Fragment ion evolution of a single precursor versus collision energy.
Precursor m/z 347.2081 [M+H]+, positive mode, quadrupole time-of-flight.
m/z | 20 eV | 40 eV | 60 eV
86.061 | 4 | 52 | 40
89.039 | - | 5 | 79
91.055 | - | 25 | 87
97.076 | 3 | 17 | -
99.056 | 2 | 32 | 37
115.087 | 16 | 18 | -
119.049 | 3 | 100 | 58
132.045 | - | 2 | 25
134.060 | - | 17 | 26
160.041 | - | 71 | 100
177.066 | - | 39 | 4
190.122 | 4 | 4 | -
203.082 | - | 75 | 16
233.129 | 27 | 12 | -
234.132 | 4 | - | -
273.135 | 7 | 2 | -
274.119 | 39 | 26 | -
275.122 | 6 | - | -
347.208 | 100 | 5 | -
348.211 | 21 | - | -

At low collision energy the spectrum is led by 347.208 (C18H27N4O3+); at high energy, 160.041 (C9H6NO2+) takes over.
FRAGMENTS	274.119 C14H16N3O3+; 233.129 C13H17N2O2+; 203.082 C11H11N2O2+; 177.066 C9H9N2O2+; 160.041 C9H6NO2+; 134.060 C8H8NO+; 132.045 C8H6NO+; 119.049 C8H7O+
FORMULA	C18H26N4O3
NAME	N-({3-[(butan-2-yl)carbamoyl]phenyl}methyl)-5-oxo-1,4-diazepane-1-carboxamide
SMILES	CCC(C)NC(=O)c1cccc(CNC(=O)N2CCNC(=O)CC2)c1
